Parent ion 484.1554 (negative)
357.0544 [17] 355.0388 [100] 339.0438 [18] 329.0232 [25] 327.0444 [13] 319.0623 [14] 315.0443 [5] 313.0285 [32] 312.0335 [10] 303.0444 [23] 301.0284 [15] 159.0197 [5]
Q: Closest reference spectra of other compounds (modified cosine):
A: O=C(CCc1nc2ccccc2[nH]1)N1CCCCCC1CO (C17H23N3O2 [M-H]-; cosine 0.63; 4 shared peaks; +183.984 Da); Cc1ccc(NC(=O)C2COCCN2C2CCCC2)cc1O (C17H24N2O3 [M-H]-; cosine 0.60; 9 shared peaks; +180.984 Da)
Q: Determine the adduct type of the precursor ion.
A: [M-H]-
Q: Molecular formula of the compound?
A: C24H25ClFN5O3
Q: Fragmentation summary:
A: 303.0444 C17H8ClN4-, 301.0284 C17H6ClN4-
Q: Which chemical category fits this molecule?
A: Benzodiazines
Q: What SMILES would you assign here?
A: C=CC(=O)Nc1cc2c(Nc3ccc(F)c(Cl)c3)ncnc2cc1OCCCN1CCOCC1
Q: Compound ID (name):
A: Canertinib
Q: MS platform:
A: Orbitrap ID-X
Q: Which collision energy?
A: 60% (normalized)
